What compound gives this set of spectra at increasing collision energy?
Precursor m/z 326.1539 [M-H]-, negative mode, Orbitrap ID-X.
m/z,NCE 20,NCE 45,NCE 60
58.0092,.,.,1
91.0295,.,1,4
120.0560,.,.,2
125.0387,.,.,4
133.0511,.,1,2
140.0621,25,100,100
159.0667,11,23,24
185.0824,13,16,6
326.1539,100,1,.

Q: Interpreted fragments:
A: 185.0824 C10H9N4-
Q: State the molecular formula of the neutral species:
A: C16H18FN7
Q: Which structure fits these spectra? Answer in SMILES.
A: c1(F)c(CC)ncnc1N1CCN(c2ncnc3cc[nH]c23)CC1
